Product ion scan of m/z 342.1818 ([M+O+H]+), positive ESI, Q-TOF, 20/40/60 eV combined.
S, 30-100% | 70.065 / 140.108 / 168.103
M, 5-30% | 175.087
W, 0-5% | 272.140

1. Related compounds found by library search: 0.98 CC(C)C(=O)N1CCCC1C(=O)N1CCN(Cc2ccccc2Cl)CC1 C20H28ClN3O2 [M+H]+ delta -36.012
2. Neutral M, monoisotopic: 325.1790
3. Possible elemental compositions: C13H29Cl2N5 (-1.2 ppm), C19H23N3O2 (+1.8 ppm), C17H28NO3P (-3.3 ppm), C17H22F3N3 (+9.3 ppm); 26 CHNOPSFCl formulas within 10 ppm
4. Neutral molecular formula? C19H23N3O2
5. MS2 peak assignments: 175.087 C10H11N2O+, 70.065 C4H8N+
6. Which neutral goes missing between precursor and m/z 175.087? C9H13NO2
7. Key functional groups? amide, tertiary amine, benzene ring, pyridine, piperazine
8. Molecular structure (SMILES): O=C(c1cc(=O)c2ccccc2[nH]1)N1CCN(C2CCCC2)CC1
